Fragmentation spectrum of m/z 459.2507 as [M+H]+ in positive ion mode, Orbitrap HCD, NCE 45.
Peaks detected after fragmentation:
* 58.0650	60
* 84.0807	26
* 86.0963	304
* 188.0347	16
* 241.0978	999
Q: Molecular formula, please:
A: C26H30N6O2
Q: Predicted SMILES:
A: CC1CCNC(=O)c2cc3ccc(C(=O)Nc4nc5ccccc5n4CCCN(C)C)cc3n21
